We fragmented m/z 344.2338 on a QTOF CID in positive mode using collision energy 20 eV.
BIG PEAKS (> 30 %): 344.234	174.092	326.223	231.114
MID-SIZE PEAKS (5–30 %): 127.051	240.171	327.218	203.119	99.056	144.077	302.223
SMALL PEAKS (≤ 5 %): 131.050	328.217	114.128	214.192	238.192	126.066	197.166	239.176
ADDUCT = [M+H]+
FORMULA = C20H29N3O2
SMILES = C1(c2ccccc2)CC(=O)NCCN1CC(=O)NC1CCCCCC1
